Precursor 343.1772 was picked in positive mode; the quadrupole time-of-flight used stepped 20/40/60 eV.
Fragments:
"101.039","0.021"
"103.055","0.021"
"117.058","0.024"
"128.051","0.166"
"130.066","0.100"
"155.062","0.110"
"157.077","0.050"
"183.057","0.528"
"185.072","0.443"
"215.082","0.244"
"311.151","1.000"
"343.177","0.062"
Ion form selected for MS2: [M+H]+
Identify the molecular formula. C18H22N4O3
Which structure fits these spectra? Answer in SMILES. COCc1c(C(=O)N2CC(C)C(C(N)=O)C2)cnn1-c1ccccc1
